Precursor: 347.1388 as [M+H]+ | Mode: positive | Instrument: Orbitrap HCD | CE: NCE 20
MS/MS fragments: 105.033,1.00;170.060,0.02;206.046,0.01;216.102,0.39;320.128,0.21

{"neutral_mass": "346.1317", "formula": "C21H18N2O3", "fragments": "320.128 C20H18NO3+, 216.102 C13H14NO2+, 105.033 C7H5O+", "diagnostic_ions": "105.033 = benzoyl", "rdbe": "14", "groups": "ester; amide; nitrile; benzene ring", "smiles": "O(CC)C(=O)CC1(C#N)c2ccccc2C=CN1C(=O)c1ccccc1"}
